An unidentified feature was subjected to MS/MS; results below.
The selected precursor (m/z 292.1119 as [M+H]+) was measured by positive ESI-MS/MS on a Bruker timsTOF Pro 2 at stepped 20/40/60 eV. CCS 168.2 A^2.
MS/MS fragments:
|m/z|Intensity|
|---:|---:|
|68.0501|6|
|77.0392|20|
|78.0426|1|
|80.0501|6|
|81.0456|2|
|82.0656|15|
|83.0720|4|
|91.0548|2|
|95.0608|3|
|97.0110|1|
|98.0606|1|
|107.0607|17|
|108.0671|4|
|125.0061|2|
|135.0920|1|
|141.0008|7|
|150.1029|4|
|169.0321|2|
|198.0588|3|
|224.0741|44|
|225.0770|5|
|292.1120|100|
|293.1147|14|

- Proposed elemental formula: C14H17N3O2S
- Structure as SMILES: O=S(=O)(CCN1CC(n2cccn2)C1)c1ccccc1
